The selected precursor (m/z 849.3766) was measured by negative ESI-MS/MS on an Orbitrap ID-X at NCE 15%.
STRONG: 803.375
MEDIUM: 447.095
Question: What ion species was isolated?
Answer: [M+HCOO]-
Question: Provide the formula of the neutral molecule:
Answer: C38H60O18
Question: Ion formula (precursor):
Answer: C39H61O20-
Question: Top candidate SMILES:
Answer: C=C1CC23CCC4C(C)(C(=O)O)CCCC4(C)C2CCC1(OC1OC(CO)C(O)C(OC2OC(CO)C(O)C(O)C2O)C1OC1OC(CO)C(O)C(O)C1O)C3
Question: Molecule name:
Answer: Rebaudioside B
Question: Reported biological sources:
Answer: Stevia rebaudiana
